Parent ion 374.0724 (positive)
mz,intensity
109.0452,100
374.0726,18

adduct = [M+H]+
formula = C16H12FN5O3S
diagnostic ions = 109.0452 = fluorobenzyl
smiles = O=C(NCc1ccc(F)cc1)c1nc2n(n1)-c1ccccc1S(=O)(=O)N2
instrument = Bruker timsTOF Pro 2
collision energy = 20 eV
ccs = 187.6
